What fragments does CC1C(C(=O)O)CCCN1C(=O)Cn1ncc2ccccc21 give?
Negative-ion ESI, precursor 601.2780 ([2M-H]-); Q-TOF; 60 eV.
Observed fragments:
102.035=3[C7H4N-]  131.062=72[C8H7N2-]  142.087=100[C7H12NO2-]  256.146=86[C15H18N3O-]  300.135=24[C16H18N3O3-]
Ion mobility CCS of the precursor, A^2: 241.6
